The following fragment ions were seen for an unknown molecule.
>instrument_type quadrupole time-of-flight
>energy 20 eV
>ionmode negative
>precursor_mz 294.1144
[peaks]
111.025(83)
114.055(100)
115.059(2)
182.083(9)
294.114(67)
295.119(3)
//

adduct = [M-H]-
formula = C15H18FNO4
smiles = c1c(F)cccc1OCCCC(=O)N1CCCC1C(=O)O
